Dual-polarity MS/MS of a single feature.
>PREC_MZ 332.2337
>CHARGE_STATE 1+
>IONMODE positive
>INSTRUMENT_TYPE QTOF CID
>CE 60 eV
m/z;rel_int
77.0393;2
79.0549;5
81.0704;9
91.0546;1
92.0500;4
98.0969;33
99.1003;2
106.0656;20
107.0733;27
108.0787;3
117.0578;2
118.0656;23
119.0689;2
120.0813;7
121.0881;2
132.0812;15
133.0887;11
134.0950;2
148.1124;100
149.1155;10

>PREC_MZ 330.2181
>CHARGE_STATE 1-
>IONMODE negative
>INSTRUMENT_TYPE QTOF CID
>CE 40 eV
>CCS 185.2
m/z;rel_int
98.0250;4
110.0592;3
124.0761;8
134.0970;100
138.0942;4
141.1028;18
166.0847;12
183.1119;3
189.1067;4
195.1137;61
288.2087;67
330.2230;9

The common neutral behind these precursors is 331.2264 from 332.2337 as [M+H]+; 331.2254 from 330.2181 as [M-H]-.
- Formula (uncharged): C19H29N3O2
- Assign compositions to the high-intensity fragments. from the [M-H]- precursor, 288.2087 C17H26N3O-; 195.1137 C10H15N2O2-; 141.1028 C7H13N2O-; 134.0970 C9H12N-; 124.0761 C7H10NO-
- Give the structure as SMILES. CC(=O)NC(CC1CCC1)C(=O)NCC(C)(C)c1ncccc1C
